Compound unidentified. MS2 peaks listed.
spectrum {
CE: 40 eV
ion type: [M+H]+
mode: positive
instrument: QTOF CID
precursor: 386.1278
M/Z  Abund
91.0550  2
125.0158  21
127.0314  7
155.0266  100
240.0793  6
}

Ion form [M+H]+; neutral M computed as 386.1278 - 1.0073 = 385.1205.
124 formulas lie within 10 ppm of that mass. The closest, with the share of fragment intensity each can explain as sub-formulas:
C18H19N5O3S -0.9 ppm, 100%
C12H18F3N5O6 -1.0 ppm, 100%
C19H25Cl2NO3 -1.6 ppm, 100%
C15H17F2N5O5 +1.9 ppm, 100%
C20H20ClN3O3 +3.1 ppm, 100%
The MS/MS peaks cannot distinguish C20H20ClN3O3 from C18H19N5O3S. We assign C20H20ClN3O3 (+3.1 ppm error, RDBE 12).
Main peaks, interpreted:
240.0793 C12H15ClNO2+, loss of C8H6N2O
155.0266 C8H8ClO+, loss of C12H13N3O2
127.0314 C7H8Cl+, loss of C13H13N3O3
125.0158 C7H6Cl+, loss of C13H15N3O3; chlorobenzyl
Fragmentation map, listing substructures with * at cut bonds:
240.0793 *C1COCCN1Cc1c(Cl)cccc1OC
155.0266 *Cc1c(Cl)cccc1OC
127.0314 *Cc1c(*)cccc1Cl
125.0158 *Cc1c(*)cccc1Cl
Candidate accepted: COc1cccc(Cl)c1CN1CCOCC1c1nc(-c2ccccc2)no1, C20H20ClN3O3.
